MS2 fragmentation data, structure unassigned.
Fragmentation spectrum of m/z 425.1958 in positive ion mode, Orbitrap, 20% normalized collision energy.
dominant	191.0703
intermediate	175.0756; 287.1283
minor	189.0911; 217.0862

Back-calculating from [M+H]+, 425.1958 - 1.0073 yields a neutral mass of 424.1885 Da.
Q: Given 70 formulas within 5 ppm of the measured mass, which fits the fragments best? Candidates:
C25H28O6 -0.2 ppm, 100%
C23H30F2O3S +0.4 ppm, 100%
C18H28N6O4S -1.8 ppm, 100%
C20H29ClN4O4 +1.9 ppm, 100%
C22H29FO7 -2.8 ppm, 100%
Tied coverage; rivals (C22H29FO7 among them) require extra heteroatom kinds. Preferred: C25H28O6, -0.2 ppm, RDBE 12.
Assign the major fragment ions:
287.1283 C17H19O4+, loss of C8H10O2
191.0703 C11H11O3+, loss of C14H18O3
175.0756 C11H11O2+, loss of C14H18O4
Top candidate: FLLL31, C25H28O6, SMILES COc1ccc(C=CC(=O)C(C)(C)C(=O)C=Cc2ccc(OC)c(OC)c2)cc1OC
